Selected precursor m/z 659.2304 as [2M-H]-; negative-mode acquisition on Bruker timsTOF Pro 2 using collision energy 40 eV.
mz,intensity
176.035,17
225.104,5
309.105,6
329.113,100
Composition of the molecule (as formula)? C15H17F3N2O3
Precursor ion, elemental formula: C30H33F6N4O6-
Q: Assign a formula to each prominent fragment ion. 225.104 C14H13N2O-, 176.035 C9H6NO3-
Sum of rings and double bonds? 7
Translate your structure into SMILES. O=C(O)c1cccc(CNC(=O)N2CCCC(C(F)(F)F)C2)c1
Exam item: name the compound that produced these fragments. 3-({[(3R)-3-(trifluoromethyl)piperidine-1-carbonyl]amino}methyl)benzoic acid
